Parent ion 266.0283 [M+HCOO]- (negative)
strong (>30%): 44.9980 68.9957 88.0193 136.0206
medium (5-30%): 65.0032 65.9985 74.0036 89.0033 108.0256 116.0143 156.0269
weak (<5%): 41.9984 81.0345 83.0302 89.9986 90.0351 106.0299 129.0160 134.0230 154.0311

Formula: C8H6F3NO3. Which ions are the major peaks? 136.0206 C7H3FNO-; 116.0143 C7H2NO-; 88.0193 C6H2N-; 68.9957 CF3-; 44.9980 CHO2-. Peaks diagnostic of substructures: 41.9984 = cyanate. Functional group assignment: carboxylic acid; pyridine; trifluoromethyl. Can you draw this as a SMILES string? O=C(O)c1cccn(CC(F)(F)F)c1=O. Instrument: Orbitrap ID-X. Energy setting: NCE 60%.
